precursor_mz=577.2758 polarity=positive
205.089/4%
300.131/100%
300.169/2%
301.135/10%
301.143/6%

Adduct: [2M+Na]+
Formula: C14H19N3O3
Precursor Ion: C28H38N6NaO6+
Fragments: 300.131 C14H19N3NaO3+
Instrument: Bruker timsTOF Pro 2
Collision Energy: 20 eV
Ccs: 247.1
